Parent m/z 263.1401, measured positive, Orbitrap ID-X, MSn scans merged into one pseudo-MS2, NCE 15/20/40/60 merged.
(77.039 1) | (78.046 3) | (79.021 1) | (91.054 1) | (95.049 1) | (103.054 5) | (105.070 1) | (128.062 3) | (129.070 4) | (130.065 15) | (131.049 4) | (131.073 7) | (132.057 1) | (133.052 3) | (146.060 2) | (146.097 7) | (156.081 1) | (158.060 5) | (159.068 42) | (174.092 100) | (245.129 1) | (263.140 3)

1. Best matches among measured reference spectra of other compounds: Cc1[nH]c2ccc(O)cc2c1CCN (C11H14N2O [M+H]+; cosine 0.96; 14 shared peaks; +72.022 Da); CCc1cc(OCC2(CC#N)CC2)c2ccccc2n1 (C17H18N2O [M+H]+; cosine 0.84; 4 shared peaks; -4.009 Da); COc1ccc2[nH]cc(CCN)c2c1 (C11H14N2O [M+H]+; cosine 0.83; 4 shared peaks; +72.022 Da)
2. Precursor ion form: [M+H]+
3. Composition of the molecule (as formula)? C14H18N2O3
4. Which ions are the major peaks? 174.092 C11H12NO+, 159.068 C10H9NO+, 130.065 C9H8N+
5. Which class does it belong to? Organoheterocyclic compounds > Indoles and derivatives > Tryptamines and derivatives
6. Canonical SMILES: COCC(=O)NCCc1c(C)[nH]c2ccc(O)cc12
7. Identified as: SPR inhibitor 3
